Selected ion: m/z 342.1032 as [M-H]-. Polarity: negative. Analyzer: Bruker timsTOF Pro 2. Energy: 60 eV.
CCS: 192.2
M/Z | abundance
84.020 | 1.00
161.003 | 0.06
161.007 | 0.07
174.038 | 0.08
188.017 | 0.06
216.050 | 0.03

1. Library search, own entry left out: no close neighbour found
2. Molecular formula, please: C16H17N5O2S
3. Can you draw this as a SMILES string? Cc1nc(-c2ccc(C(=O)NCCCn3cn[nH]c3=O)cc2)cs1
